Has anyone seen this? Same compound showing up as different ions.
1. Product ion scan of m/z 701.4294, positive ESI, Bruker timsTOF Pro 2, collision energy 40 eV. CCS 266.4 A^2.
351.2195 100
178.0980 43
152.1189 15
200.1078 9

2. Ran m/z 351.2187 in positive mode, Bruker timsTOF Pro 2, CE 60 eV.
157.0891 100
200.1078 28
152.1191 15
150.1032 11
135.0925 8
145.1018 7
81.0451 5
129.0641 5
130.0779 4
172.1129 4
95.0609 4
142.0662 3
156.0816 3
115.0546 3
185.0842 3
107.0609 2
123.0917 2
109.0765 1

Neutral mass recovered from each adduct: 350.2111 from 701.4294 as [2M+H]+, 350.2114 from 351.2187 as [M+H]+.
FORMULA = C21H26N4O
FRAGMENTS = from the [M+H]+ precursor, 200.1078 C13H14NO+; 157.0891 C11H11N+; 152.1191 C8H14N3+; 150.1032 C8H12N3+; 135.0925 C8H11N2+
SMILES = c1c(C(=O)N2CCC(c3ccn[nH]3)CC2)[nH]c2cc(C(C)(C)C)ccc12
